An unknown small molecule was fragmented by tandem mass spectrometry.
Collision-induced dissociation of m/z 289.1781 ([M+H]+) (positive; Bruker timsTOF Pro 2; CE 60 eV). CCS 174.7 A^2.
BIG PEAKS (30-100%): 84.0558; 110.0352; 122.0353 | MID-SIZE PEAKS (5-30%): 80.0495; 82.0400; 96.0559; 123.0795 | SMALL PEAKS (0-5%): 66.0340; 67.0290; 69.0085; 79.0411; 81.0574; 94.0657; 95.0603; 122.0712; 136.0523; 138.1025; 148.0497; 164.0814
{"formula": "C14H20N6O", "smiles": "CC1CC1c1cc(NC(=O)Nc2ccn(C(C)C)n2)[nH]n1"}
